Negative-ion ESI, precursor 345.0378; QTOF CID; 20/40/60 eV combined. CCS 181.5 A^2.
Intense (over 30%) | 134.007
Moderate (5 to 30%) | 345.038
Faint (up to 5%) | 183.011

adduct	[M-H]-
formula	C16H14N2O3S2
precursor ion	C16H13N2O3S2-
fragments	134.007 C7H4NS-
groups	sulfonamide, benzene ring, thiazole
smiles	O=S(=O)(NCc1nc2ccccc2s1)c1ccc2c(c1)CCO2
